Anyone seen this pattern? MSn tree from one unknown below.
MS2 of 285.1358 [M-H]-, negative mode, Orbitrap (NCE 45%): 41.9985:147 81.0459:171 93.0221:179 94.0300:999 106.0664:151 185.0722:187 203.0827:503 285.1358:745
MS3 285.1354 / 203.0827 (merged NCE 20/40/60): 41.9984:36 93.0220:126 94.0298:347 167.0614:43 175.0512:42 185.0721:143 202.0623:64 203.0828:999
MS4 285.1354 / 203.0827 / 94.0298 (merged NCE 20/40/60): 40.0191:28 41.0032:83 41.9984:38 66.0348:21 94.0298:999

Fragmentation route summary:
C15H17N4O2-, minus C4H6N2 gives C11H11N2O2-, minus C6H7NO gives C5H4NO-
formula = C15H18N4O2
smiles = Cn1nccc1C1CCCCN1C(=O)c1ccc[nH]c1=O
name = 3-[2-(1-methyl-1H-pyrazol-5-yl)piperidine-1-carbonyl]pyridin-2-ol
